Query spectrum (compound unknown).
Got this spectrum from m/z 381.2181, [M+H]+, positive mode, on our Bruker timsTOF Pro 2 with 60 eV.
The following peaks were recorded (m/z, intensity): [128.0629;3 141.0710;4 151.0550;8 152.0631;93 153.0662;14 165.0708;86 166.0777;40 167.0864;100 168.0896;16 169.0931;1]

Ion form [M+H]+; neutral M computed as 381.2181 - 1.0073 = 380.2108.
Tolerance 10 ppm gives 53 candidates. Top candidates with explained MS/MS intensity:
C23H28N2O3 +2.2 ppm, 89%
C21H25FN6 -4.3 ppm, 80%
C18H26F2N6O -7.3 ppm, 74%
C23H28N2O3 is favoured by the fragmentation data (+2.2 ppm; RDBE 11).
Major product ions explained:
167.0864 C13H11+, loss of C10H18N2O3
165.0708 C13H9+, loss of C10H20N2O3
Bond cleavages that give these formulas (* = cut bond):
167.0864 *C(c1ccccc1)c1ccccc1
165.0708 *C(c1ccccc1)c1ccccc1
All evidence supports C23H28N2O3 with the connectivity COC(=O)C1CCN(C(=O)CN(C)C(c2ccccc2)c2ccccc2)CC1.
